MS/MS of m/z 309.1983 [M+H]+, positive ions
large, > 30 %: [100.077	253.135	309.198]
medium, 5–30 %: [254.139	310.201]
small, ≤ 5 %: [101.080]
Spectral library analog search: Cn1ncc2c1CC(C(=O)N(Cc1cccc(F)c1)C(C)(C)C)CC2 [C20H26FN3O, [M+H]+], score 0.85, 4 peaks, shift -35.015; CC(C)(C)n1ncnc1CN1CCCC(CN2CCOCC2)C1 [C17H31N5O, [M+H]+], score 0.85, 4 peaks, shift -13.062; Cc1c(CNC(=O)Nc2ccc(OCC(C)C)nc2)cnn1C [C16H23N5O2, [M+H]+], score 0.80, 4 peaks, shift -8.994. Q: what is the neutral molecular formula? C17H25FN2O2. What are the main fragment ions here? 253.135 C13H18FN2O2+; 100.077 C5H10NO+. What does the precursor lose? C4H8 (butene) to 253.135. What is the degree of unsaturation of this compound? 6. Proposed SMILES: CC(C)(C)N(Cc1cccc(F)c1)C(=O)CN1CCOCC1. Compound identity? N-tert-butyl-N-[(3-fluorophenyl)methyl]-2-(morpholin-4-yl)acetamide. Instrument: Bruker timsTOF Pro 2. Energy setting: 20 eV. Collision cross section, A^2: 176.1.
